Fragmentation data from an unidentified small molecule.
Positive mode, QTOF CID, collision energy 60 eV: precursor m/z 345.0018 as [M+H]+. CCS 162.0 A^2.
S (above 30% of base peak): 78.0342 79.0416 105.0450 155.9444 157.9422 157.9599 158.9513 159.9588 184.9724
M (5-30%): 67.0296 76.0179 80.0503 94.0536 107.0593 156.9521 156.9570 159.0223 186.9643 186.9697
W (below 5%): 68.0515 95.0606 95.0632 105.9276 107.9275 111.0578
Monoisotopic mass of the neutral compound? 343.9943
What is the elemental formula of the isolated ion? C11H14BrN4O2S+
m/z 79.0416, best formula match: C5H5N+
Which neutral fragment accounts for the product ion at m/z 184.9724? C5H8N2O2S
Which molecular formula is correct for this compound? C11H13BrN4O2S
Compound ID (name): N-(3-bromopyridin-2-yl)-1-ethyl-N-methyl-1H-pyrazole-4-sulfonamide
Structure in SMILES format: CCn1cc(S(=O)(=O)N(C)c2ncccc2Br)cn1
